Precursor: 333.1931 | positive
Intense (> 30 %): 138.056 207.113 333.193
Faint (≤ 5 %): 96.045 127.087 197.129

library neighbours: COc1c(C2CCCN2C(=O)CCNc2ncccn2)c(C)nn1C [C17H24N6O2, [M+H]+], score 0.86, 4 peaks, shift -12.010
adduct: [M+H]+
formula: C17H24N4O3
fragments: 207.113 C11H15N2O2+; 138.056 C7H8NO2+; 127.087 C6H11N2O+; 96.045 C5H6NO+
smiles: CCc1noc(C)c1C(=O)N1CCCC1c1c(C)nn(C)c1OC
instrument: Bruker timsTOF Pro 2
collision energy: 20 eV
ccs: 180.8
